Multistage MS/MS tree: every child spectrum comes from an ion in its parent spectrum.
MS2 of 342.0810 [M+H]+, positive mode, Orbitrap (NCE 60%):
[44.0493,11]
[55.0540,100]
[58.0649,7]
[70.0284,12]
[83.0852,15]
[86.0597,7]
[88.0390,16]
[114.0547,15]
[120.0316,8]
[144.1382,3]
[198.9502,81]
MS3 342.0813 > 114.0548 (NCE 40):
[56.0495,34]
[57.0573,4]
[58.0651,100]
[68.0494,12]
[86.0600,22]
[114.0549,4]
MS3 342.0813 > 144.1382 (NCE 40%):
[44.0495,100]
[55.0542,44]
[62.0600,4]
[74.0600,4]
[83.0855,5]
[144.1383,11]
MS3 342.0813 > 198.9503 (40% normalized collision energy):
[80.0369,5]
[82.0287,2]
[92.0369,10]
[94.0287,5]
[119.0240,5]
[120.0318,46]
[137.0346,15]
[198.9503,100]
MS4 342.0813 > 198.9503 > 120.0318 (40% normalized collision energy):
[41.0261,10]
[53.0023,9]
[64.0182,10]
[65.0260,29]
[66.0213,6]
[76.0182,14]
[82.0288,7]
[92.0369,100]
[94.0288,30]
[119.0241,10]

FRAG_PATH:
C14H21BrN3O2+ -(C9H13BrN2)-> C5H8NO2+
C14H21BrN3O2+ -(C6H3BrN2O)-> C8H18NO+
C14H21BrN3O2+ -(C8H17NO)-> C6H4BrN2O+ -(Br)-> C6H4N2O+
1. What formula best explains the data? C14H20BrN3O2
2. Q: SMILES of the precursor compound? CC(C)CC1COCCN1C(=O)Nc1ccncc1Br
